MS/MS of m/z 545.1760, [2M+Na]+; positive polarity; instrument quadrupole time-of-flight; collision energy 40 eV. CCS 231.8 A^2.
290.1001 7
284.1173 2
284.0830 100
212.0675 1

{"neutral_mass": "261.0936", "formula": "C13H15N3OS", "precursor_ion": "C26H30N6NaO2S2+", "fragments": "284.0830 C13H15N3NaOS+"}
